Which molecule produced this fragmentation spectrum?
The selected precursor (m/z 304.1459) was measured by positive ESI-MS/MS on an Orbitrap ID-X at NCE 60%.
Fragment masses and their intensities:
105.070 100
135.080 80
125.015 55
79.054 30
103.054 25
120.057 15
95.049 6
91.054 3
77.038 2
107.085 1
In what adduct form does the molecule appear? [M+H]+. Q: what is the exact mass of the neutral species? 303.1390. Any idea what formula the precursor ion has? C18H23ClNO+. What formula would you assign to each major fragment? 135.080 C9H11O+, 125.015 C7H6Cl+, 105.070 C8H9+, 103.054 C8H7+, 79.054 C6H7+. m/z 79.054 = C6H7+. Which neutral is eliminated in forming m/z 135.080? C9H12ClN. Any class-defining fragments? 125.015 = chlorobenzyl; 91.054 = benzyl/tropylium; 77.038 = phenyl. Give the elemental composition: C18H22ClNO. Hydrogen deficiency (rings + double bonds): 8. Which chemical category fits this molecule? Benzenoids > Benzene and substituted derivatives > Phenylpropylamines. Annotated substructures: methoxy; secondary amine; benzene ring; aryl chloride. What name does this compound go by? Tecalcet. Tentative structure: COc1cccc(C(C)NCCCc2ccccc2Cl)c1.
